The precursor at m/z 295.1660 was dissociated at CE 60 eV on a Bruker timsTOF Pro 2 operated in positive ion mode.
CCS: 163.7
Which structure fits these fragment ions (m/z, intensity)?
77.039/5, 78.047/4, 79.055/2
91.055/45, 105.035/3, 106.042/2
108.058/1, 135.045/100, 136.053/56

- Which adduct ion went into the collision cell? [M+H]+
- What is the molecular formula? C15H22N2O4
- Suggested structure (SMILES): COc1cccc(CN2CCOC(C)C2C(N)=O)c1OC
